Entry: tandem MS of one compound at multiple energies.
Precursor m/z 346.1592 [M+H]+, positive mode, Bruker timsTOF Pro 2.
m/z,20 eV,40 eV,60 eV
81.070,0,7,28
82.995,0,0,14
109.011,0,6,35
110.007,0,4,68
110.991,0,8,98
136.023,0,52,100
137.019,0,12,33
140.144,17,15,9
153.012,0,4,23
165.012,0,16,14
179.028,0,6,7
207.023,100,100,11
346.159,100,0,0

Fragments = 165.012 C7H5N2OS+; 153.012 C6H5N2OS+; 140.144 C9H18N+; 137.019 C6H5N2S+; 82.995 C4H3S+; 81.070 C6H9+
Formula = C18H23N3O2S
Smiles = O=C(CCc1nnc(-c2ccsc2)o1)N1CCCC2CCCCC21
